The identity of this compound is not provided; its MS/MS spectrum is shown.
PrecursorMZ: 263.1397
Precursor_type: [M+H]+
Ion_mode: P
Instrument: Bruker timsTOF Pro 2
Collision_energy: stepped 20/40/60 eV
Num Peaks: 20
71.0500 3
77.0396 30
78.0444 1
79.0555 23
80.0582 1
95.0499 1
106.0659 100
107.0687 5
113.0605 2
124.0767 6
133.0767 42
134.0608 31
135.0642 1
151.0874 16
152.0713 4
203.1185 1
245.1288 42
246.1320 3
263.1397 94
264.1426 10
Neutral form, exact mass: 262.1317
Elemental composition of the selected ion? C14H19N2O3+
Deduce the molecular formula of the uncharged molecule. C14H18N2O3
SMILES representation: Cc1cc(C)nc(C(=O)NC2CC(CC(=O)O)C2)c1
